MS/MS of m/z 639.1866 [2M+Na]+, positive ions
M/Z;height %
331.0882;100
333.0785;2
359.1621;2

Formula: C18H16N2OS
Fragments: 331.0882 C18H16N2NaOS+
Rdbe: 12
Instrument: Bruker timsTOF Pro 2
Collision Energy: 20 eV
Ccs: 286.9
